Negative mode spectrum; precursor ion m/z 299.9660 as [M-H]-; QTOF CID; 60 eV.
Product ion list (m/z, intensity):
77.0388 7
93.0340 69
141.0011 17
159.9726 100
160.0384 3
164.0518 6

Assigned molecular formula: C12H9Cl2NO2S
Elucidated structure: O=S(=O)(Nc1cccc(Cl)c1Cl)c1ccccc1
